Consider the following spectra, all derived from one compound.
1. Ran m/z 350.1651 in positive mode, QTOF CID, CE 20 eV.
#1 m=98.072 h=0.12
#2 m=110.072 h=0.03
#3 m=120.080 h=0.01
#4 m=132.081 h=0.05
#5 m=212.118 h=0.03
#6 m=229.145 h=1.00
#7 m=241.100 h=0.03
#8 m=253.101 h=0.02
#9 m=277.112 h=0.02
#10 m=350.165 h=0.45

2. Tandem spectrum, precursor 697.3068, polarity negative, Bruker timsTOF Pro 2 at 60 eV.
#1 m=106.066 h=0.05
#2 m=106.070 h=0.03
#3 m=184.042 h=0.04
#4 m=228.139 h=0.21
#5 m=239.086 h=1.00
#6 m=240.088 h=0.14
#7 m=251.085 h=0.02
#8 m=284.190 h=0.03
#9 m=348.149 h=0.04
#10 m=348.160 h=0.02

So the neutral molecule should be 349.1578 from 350.1651 as [M+H]+; 349.1570 from 697.3068 as [2M-H]-.
{"formula": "C16H23N5O2S", "fragments": "from the [2M-H]- precursor, 239.086 C11H15N2O2S-", "smiles": "CCc1nc(CNc2ccc(C)c(S(=O)(=O)NC3CC3)c2C)n[nH]1", "name": "N-cyclopropyl-3-{[(5-ethyl-1H-1,2,4-triazol-3-yl)methyl]amino}-2,6-dimethylbenzene-1-sulfonamide"}
